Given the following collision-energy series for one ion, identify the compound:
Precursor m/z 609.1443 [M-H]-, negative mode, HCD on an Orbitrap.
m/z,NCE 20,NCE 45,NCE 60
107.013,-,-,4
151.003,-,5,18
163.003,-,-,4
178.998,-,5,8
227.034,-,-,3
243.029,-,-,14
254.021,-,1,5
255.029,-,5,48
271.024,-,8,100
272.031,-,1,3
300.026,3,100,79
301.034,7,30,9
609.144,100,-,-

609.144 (C27H29O16-) dominates at low energy and 271.024 (C14H7O6-) at high energy.
Anyone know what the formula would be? C27H30O16
Name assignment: RUTIN
SMILES: c12c(O)cc(O)cc1oc(-c1ccc(O)c(O)c1)c(OC1OC(COC3OC(C)C(O)C(O)C3O)C(O)C(O)C1O)c2=O
